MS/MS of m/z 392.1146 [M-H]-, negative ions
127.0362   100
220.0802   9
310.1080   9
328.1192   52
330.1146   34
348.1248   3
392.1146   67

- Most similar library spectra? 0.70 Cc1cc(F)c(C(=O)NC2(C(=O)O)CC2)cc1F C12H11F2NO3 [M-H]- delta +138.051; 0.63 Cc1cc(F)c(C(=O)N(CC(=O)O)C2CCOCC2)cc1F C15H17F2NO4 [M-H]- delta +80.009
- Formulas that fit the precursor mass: C20H19ClF3N3 (-0.2 ppm), C13H21F2N7OS2 (+0.4 ppm), C20H21F2NO3S (+2.2 ppm), C12H23N7O4S2 (-8.7 ppm); 137 CHNOPSFCl formulas within 10 ppm
- Formula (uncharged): C20H21F2NO3S
- Top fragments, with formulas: 348.1248 C19H20F2NOS-, 330.1146 C19H18F2NS-, 310.1080 C16H18F2NOS-, 220.0802 C12H14NOS-, 127.0362 C7H5F2-
- Can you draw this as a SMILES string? O=C(O)c1sccc1CN1C2CCC1CC(O)(Cc1ccc(F)cc1F)C2
- MS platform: Bruker timsTOF Pro 2
- Collision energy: 20 eV
- CCS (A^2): 185.5
